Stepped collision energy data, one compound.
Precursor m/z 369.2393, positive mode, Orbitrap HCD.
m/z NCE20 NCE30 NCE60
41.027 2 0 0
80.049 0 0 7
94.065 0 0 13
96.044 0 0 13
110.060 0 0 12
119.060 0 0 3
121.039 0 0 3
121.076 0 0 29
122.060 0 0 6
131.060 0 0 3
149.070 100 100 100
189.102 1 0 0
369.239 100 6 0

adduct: [M+H]+
fragments: 149.070 C8H9N2O+; 121.076 C7H9N2+; 96.044 C5H6NO+
formula: C20H28N6O
smiles: c1(N(C)C)ncccc1C(=O)N1CCN(c2cc(C)nc(C(C)C)n2)CC1
name: N,N-dimethyl-3-{4-[6-methyl-2-(propan-2-yl)pyrimidin-4-yl]piperazine-1-carbonyl}pyridin-2-amine
